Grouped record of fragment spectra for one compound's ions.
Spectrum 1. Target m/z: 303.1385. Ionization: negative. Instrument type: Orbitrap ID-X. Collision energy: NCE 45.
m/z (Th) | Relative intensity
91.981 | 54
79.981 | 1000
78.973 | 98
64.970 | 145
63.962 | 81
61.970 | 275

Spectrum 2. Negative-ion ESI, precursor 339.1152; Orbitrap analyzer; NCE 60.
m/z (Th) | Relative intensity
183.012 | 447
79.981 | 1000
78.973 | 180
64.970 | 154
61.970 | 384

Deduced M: 304.1458 from 303.1385 as [M-H]-; 304.1458 from 339.1152 as [M+Cl]-.
From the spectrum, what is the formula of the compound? C13H24N2O4S. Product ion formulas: from the [M-H]- precursor, 79.981 H2NO2S-, 78.973 HNO2S-, 64.970 HO2S-, 63.962 O2S-, 61.970 NOS-. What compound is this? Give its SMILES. S(N)(=O)(=O)CC1CN(C(=O)C2(COC)CCC2)CC1C. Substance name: rac-[(3R,4R)-1-[1-(methoxymethyl)cyclobutanecarbonyl]-4-methylpyrrolidin-3-yl]methanesulfonamide.
